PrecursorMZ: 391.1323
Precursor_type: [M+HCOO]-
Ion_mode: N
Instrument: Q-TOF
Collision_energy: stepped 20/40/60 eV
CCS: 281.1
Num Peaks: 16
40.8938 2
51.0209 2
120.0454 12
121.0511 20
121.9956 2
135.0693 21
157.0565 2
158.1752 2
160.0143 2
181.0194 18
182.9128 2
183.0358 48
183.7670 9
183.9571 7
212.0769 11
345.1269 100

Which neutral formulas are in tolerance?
C15H26ClF3OS (-1.2 ppm), C18H22N2O3S (-2.9 ppm), C14H23F4O3P (+5.8 ppm), C8H21Cl2FN10 (+8.4 ppm), C16H19ClN6O (+9.3 ppm); 79 CHNOPSFCl formulas within 10 ppm
What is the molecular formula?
C18H22N2O3S
Neutral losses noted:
CH2O2 (formic acid from the adduct) to 345.1269
IHD?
9
Which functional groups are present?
sulfone, phenol, aniline nitrogen, benzene ring, piperazine
Best-matching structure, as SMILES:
CCS(=O)(=O)c1ccc(N2CCN(c3ccc(O)cc3)CC2)cc1
